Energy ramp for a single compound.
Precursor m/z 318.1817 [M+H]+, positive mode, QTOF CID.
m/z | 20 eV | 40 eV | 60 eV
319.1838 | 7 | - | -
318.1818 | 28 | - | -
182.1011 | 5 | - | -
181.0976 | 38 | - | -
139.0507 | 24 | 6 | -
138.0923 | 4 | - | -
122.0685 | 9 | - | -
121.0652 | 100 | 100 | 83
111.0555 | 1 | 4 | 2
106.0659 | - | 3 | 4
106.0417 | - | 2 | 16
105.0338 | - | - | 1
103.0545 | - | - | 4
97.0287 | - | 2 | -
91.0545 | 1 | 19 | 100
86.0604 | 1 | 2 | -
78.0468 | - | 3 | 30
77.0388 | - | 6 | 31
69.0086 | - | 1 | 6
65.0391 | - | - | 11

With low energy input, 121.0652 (C8H9O+) is the prominent product ion; with high energy input, 91.0545 (C7H7+) is.
1. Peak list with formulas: 181.0976 C9H13N2O2+; 139.0507 C6H7N2O2+; 121.0652 C8H9O+; 106.0417 C5H4N3+; 91.0545 C7H7+; 78.0468 C6H6+; 77.0388 C6H5+; 65.0391 C5H5+
2. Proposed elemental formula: C17H23N3O3
3. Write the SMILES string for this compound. COc1cccc(CNC(=O)CCCc2nc(C(C)C)no2)c1
4. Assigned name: N-[(3-methoxyphenyl)methyl]-4-[3-(propan-2-yl)-1,2,4-oxadiazol-5-yl]butanamide
